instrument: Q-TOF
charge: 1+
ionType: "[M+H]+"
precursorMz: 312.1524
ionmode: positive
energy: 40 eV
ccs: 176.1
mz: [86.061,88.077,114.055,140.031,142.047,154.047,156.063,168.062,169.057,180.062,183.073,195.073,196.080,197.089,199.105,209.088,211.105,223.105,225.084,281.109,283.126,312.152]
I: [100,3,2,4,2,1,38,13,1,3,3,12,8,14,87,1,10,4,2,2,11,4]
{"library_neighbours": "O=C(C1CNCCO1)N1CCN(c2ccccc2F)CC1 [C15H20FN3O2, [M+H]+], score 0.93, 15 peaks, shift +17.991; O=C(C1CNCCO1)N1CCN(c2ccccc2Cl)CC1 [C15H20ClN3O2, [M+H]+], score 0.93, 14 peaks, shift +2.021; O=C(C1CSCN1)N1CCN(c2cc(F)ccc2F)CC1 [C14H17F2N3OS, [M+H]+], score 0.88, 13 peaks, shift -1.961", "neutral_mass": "311.1445", "formula": "C15H19F2N3O2", "fragments": "199.105 C10H13F2N2+, 197.089 C10H11F2N2+, 168.062 C9H8F2N+, 156.063 C8H8F2N+, 86.061 C4H8NO+", "smiles": "O=C(C1CNCCO1)N1CCN(c2cc(F)ccc2F)CC1"}
